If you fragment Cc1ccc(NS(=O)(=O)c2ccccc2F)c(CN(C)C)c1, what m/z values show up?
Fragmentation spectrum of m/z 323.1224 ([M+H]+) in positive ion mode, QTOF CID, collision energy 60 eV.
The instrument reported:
{{75.0232, 0.021}; {91.0547, 0.039}; {95.0296, 0.068}; {106.0654, 0.046}; {108.0812, 0.063}; {118.0656, 0.085}; {120.0811, 0.109}; {149.1075, 0.073}; {167.0736, 0.027}; {178.0661, 0.067}; {179.0730, 0.198}; {192.0809, 0.052}; {193.0889, 0.211}; {194.0965, 0.537}; {198.0717, 1.000}; {212.0874, 0.074}}
Ion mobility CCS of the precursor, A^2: 167.5
